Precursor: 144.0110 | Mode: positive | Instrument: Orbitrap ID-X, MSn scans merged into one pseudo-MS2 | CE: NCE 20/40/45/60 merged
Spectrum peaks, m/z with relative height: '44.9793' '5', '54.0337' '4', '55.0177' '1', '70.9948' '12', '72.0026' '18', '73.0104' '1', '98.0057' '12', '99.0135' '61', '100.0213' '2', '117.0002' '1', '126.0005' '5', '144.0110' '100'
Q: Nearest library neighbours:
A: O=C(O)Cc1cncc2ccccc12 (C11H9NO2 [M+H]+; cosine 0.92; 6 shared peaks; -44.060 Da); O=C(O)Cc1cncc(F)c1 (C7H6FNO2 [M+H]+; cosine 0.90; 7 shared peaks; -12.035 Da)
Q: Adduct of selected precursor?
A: [M+H]+
Q: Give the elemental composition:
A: C5H5NO2S
Q: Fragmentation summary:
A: 126.0005 C5H4NOS+; 99.0135 C4H5NS+; 98.0057 C4H4NS+
Q: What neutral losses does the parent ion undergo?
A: H2O (water) to 126.0005; CH2O2 (formic acid (or H2O + CO)) to 98.0057
Q: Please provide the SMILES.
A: c1ncc(CC(=O)O)s1
Q: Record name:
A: 2-(Thiazol-5-yl)acetic acid
